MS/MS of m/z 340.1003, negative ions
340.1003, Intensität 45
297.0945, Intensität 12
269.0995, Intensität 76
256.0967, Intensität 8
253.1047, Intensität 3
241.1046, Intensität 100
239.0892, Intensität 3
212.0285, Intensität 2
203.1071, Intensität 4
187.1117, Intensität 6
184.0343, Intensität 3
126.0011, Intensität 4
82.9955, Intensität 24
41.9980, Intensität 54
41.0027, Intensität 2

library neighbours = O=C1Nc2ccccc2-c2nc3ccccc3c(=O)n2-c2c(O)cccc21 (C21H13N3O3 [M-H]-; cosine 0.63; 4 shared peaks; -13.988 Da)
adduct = [M-H]-
formula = C19H19NO3S
neutral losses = CHNO (isocyanic acid) to 297.0945
diagnostic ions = 41.9980 = cyanate
rdbe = 11
groups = lactam, ketone, benzene ring, thiophene
smiles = CC(C)(C)c1ccc(C2NC(=O)C(O)=C2C(=O)c2cccs2)cc1
instrument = Orbitrap ID-X
collision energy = 45% (normalized)
